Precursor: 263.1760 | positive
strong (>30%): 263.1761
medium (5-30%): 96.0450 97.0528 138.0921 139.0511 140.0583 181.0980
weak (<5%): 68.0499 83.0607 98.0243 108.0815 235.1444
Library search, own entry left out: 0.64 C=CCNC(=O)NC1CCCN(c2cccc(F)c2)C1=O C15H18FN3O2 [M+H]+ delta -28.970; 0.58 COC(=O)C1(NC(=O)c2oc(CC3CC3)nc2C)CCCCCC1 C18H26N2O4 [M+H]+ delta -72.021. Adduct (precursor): [M+H]+. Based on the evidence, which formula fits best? C15H22N2O2. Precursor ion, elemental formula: C15H23N2O2+. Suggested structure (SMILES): Cc1nc(CC2CC2)oc1C(=O)NC(C)C1CCC1. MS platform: Bruker timsTOF Pro 2. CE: stepped 20/40/60 eV. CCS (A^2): 172.6.
